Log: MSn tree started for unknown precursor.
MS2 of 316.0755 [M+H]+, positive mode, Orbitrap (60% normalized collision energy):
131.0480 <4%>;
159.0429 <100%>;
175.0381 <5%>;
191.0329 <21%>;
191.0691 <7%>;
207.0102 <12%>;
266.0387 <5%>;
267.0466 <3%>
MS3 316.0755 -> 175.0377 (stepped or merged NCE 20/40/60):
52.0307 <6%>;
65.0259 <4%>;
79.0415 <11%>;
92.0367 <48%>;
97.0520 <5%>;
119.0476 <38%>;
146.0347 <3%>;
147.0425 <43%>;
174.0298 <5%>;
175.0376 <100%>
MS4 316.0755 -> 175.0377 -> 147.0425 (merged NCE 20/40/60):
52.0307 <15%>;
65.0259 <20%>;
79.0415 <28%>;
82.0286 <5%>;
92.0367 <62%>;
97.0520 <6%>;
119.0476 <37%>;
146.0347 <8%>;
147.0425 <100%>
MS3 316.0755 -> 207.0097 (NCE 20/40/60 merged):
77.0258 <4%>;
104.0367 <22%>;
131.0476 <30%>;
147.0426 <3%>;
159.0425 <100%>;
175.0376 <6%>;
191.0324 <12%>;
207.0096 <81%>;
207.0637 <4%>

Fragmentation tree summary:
C15H14N3O3S+ -(C7H9OS)-> C8H5N3O2+ -(CO)-> C7H5N3O+
C15H14N3O3S+ -(C7H9O)-> C8H5N3O2S+
formula	C15H13N3O3S
class	Organoheterocyclic compounds > Benzimidazoles
smiles	COC(=O)Nc1nc2ccc([S+]([O-])c3ccccc3)cc2[nH]1
